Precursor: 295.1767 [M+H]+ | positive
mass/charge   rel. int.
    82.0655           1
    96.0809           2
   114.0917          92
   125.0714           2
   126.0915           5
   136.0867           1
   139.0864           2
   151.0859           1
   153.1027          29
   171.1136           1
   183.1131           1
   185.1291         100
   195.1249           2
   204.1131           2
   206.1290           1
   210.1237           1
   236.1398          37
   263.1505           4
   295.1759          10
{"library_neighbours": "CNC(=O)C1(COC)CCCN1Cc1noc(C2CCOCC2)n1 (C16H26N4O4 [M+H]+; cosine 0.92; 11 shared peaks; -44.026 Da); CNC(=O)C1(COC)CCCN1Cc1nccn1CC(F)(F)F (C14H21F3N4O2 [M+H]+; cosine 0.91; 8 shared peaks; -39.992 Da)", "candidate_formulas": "C14H22N4O3 (+0.8 ppm), C12H24F2N4S (+1.5 ppm), C9H23ClN8O (+3.7 ppm), C10H18N10O (+9.9 ppm); 15 CHNOPSFCl formulas within 10 ppm", "formula": "C14H22N4O3", "smiles": "CNC(=O)C1(COC)CCCN1Cc1noc(C2CC2)n1", "instrument": "Bruker timsTOF Pro 2", "collision_energy": "20 eV", "ccs": "168.9"}
